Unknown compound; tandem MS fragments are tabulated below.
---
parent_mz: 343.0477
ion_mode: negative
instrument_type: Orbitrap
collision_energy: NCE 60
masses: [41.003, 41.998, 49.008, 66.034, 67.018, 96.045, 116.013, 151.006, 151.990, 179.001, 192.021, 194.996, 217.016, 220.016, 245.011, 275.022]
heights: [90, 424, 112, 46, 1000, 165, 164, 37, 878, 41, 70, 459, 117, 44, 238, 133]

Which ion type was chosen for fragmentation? [M-H]-. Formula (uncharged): C17H13ClN2O4. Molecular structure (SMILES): O=C(Nc1ccc(Cl)cc1C(=O)NCc1ccco1)c1ccco1.
